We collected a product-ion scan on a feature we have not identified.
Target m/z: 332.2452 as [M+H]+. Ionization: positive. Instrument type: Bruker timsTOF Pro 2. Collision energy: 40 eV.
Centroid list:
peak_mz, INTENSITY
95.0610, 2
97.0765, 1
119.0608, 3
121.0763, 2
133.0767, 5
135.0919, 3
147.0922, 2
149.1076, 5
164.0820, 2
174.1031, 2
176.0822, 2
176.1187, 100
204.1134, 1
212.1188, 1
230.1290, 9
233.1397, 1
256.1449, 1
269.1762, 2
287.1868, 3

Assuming [M+H]+, subtracting the adduct gives 332.2452 - 1.0073 = 331.2379 Da for the neutral.
Q: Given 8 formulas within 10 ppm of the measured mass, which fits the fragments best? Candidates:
C18H29N5O +2.2 ppm, 97%
C18H37NS2 +3.6 ppm, 3%
C13H29F4N5 +6.1 ppm, 4%
On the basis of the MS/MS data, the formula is C18H29N5O (+2.2 ppm; 7 rings and double bonds).
Here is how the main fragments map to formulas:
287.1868 C16H23N4O+, loss of dimethylamine or ethylamine (C2H7N)
230.1290 C13H16N3O+, loss of C5H14N2
176.1187 C10H14N3+, loss of C8H16N2O
149.1076 C9H13N2+, loss of C9H17N3O
133.0767 C8H9N2+, loss of C10H21N3O
The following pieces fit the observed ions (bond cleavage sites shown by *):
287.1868 *C(CNC(=O)c1cccc(N2CCN(C)CC2)n1)C1CC1
230.1290 *c1cccc(C(=O)NCC(C2CC2)N(C)C)n1
176.1187 *c1cccc(N2CCN(C)CC2)n1
The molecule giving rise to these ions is CN1CCN(c2cccc(C(=O)NCC(C3CC3)N(C)C)n2)CC1 (C18H29N5O).
